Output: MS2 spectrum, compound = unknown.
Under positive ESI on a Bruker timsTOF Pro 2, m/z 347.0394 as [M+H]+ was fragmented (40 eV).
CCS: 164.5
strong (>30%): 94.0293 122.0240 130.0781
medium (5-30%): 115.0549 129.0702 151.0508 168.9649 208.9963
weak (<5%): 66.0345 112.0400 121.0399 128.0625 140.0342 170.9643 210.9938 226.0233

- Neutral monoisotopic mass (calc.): 346.0317
- What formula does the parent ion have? C16H16BrN2O2+
- Major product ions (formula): 208.9963 C10H10Br+; 168.9649 C7H6Br+; 151.0508 C7H7N2O2+; 130.0781 C10H10+; 129.0702 C10H9+; 122.0240 C6H4NO2+; 115.0549 C9H7+; 94.0293 C5H4NO+
- Formula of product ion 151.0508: C7H7N2O2+
- Product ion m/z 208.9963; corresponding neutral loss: C6H6N2O2
- Empirical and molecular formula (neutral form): C16H15BrN2O2
- What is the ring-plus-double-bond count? 10
- Notes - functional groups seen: amide, phenol, benzene ring, pyridine, aryl bromide
- Proposed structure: O=C(c1ncccc1O)N1CC(Cc2ccc(Br)cc2)C1
